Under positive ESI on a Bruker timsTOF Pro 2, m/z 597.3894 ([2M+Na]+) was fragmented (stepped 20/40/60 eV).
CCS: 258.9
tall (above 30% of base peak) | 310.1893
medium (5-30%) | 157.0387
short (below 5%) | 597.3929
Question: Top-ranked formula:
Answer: C17H25N3O
Question: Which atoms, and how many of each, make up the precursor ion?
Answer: C34H50N6NaO2+
Question: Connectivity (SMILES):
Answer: O=C(NCc1ccccn1)N1CCC2(CCCCC2)CC1
